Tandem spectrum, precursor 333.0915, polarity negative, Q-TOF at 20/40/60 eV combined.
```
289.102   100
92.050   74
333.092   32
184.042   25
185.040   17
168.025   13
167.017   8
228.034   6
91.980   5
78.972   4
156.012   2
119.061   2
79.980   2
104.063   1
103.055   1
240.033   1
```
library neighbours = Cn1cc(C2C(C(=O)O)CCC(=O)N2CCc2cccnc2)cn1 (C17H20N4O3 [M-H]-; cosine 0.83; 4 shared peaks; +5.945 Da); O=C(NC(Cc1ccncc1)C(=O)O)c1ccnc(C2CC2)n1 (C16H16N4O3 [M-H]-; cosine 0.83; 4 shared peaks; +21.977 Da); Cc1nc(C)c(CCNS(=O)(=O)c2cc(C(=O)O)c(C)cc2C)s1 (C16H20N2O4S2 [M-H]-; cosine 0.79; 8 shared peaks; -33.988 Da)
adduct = [M-H]-
formula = C16H18N2O4S
precursor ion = C16H17N2O4S-
groups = carboxylic acid, sulfonamide, benzene ring, pyridine
smiles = CCc1ccc(S(=O)(=O)NCCc2ccccn2)cc1C(=O)O
